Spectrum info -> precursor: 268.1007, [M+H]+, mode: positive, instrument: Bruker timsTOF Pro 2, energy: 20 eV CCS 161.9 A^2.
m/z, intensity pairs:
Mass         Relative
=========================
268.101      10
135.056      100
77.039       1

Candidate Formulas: C11H11F2N5O (+1.0 ppm), C8H12F3N5O2 (-3.3 ppm), C9H16F2N3O2P (-5.2 ppm), C7H18N5O2PS (+5.8 ppm), C5H13F4N5O3 (-7.6 ppm); 16 CHNOPSFCl formulas within 10 ppm
Formula: C11H11F2N5O
Smiles: O=C(Nc1cnn(C(F)F)c1)c1cc(C2CC2)[nH]n1
